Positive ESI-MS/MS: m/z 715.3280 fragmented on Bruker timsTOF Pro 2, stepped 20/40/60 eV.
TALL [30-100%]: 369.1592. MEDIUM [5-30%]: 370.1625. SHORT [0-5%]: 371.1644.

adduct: [2M+Na]+
formula: C19H23FN2O3
rdbe: 9
